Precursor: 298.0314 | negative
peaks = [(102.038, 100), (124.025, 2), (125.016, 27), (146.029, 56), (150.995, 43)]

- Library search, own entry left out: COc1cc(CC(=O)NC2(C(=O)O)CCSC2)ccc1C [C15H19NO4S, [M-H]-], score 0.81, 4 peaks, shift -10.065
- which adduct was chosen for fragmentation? [M-H]-
- Formula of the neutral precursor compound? C13H14ClNO3S
- RDBE: 7
- Translate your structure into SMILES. O=C(Cc1cccc(Cl)c1)NC1(C(=O)O)CCSC1
- Instrument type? Bruker timsTOF Pro 2
- Collision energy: 60 eV
- Collision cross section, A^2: 172.1
